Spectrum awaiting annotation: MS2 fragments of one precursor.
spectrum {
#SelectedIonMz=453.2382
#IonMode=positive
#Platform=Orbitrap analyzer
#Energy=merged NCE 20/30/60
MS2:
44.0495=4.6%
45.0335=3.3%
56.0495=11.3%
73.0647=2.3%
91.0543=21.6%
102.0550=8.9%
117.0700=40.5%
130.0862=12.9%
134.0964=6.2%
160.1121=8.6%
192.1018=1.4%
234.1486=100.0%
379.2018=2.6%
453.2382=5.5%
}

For [M+H]+ the neutral molecule weighs 453.2382 - 1.0073 = 452.2309.
Within 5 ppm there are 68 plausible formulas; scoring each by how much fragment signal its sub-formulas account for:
C26H32N2O5 -0.4 ppm, 100%
C16H30F2N8O5 +0.4 ppm, 100%
C21H33ClN6O3 +1.5 ppm, 100%
C20H33N6O4P +1.8 ppm, 100%
C19H32N8O3S -2.0 ppm, 100%
Tied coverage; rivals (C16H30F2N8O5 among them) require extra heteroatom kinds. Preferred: C26H32N2O5, -0.4 ppm, RDBE 12.
Major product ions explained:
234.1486 C14H20NO2+, loss of C12H13NO3
130.0862 C6H12NO2+, loss of C20H21NO3
117.0700 C9H9+, loss of C17H24N2O5
91.0543 C7H7+, loss of C19H26N2O5; benzyl/tropylium
56.0495 C3H6N+, loss of C23H27NO5
Our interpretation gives Delapril (C26H32N2O5): CCOC(=O)C(CCc1ccccc1)NC(C)C(=O)N(CC(=O)O)C1Cc2ccccc2C1
Ontology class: Peptoid-peptide hybrids
